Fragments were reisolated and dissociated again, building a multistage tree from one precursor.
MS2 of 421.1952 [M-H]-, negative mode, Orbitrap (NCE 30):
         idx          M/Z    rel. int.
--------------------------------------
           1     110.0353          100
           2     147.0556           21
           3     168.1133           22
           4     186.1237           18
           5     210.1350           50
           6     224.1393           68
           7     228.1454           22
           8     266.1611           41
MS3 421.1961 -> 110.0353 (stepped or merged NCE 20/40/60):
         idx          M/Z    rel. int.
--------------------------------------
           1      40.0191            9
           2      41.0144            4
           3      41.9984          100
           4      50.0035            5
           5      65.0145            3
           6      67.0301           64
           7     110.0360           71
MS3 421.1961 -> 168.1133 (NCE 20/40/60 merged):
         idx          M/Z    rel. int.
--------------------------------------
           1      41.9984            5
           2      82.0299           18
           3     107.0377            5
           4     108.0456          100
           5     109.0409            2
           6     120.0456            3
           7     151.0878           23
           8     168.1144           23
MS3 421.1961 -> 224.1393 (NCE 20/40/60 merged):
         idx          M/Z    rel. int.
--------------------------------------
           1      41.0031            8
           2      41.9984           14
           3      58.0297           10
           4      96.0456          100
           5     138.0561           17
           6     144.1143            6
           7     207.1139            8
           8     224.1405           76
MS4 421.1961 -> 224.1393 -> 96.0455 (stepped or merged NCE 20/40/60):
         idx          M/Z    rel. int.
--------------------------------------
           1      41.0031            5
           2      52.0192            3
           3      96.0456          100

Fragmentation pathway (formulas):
C17H25N8O5- -(C13H21N5O4)-> C4H4N3O-
C17H25N8O5- -(C9H11N5O4)-> C8H14N3O-
C17H25N8O5- -(C6H7N5O3)-> C11H18N3O2- -(C6H12N2O)-> C5H6NO-
- what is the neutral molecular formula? C17H26N8O5
- Predicted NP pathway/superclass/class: Carbohydrates / Nucleosides / Pyrimidine nucleos(t)ides
- Which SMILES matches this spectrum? C(=O)(CC(N)CCN(C)C(=N)N)NC1C=CC(n2ccc(N)nc2=O)OC1C(=O)O
- Identity: Blasticidin S
- Which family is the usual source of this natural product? Streptomycetaceae
